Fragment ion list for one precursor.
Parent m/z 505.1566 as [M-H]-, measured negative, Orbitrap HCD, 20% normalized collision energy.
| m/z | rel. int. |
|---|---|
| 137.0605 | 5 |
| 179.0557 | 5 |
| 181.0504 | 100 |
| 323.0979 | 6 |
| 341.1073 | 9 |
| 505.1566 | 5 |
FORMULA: C21H30O14
CLASS: Organooxygen compounds / Carbohydrates and carbohydrate conjugates
SMILES: OC1C(O)C(O)C(O)C(OC2OC(CO)C(OC(=O)c3c(C)cc(O)cc3OC)C(O)C2O)C1O
